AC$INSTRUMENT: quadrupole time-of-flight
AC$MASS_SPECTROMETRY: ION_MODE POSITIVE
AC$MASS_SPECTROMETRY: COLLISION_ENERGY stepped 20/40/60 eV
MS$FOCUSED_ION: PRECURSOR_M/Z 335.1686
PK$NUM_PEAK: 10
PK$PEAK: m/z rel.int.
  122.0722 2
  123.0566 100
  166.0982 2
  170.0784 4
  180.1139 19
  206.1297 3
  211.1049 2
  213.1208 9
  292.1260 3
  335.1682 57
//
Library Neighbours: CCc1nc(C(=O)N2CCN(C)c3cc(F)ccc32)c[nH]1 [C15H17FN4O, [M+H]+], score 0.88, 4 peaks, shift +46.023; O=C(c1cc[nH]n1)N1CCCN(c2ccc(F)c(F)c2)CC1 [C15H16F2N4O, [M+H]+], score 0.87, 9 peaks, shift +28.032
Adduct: [M+H]+
Formula: C17H20F2N4O
Fragments: 292.1260 C15H16F2N3O+, 213.1208 C11H15F2N2+, 206.1297 C11H16N3O+, 180.1139 C9H14N3O+, 170.0784 C9H10F2N+, 123.0566 C6H7N2O+
Smiles: c1(C(=O)N2CCCN(c3ccc(F)c(F)c3)CC2)n[nH]c(C)c1C
Name: 1-(3,4-difluorophenyl)-4-(4,5-dimethyl-1H-pyrazole-3-carbonyl)-1,4-diazepane
